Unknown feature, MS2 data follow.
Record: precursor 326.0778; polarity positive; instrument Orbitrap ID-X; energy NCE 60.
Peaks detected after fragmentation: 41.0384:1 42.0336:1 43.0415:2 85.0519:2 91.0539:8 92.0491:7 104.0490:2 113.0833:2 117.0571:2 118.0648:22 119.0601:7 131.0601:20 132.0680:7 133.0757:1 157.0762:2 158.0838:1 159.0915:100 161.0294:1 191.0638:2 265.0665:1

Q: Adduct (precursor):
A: [M+H]+
Q: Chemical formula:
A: C17H15N3S2
Q: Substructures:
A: thioether, benzene ring, imidazole, thiazole
Q: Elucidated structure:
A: CCn1c(CSc2nc3ccccc3s2)nc2ccccc21
